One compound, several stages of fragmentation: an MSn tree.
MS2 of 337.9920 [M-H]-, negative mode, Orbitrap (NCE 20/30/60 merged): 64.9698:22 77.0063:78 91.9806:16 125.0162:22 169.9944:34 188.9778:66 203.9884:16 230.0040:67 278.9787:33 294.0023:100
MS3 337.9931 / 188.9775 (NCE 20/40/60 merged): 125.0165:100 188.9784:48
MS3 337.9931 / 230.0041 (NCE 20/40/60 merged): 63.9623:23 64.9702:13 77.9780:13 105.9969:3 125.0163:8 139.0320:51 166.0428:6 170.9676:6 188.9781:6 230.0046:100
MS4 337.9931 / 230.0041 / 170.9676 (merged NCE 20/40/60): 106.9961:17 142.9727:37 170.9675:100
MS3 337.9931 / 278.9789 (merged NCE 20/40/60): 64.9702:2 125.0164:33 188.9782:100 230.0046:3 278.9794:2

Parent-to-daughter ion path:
C11H13ClNO5S2-, minus C4H7NO3S gives C7H6ClO2S-
C11H13ClNO5S2-, minus C2H4O3S gives C9H9ClNO2S-, minus C2H5NO gives C7H4ClOS-
C11H13ClNO5S2-, minus C2H3O2 gives C9H10ClNO3S2-
formula: C11H14ClNO5S2
smiles: Cc1c(C(=O)O)cc(Cl)cc1S(=O)(=O)NCC[S+](C)[O-]
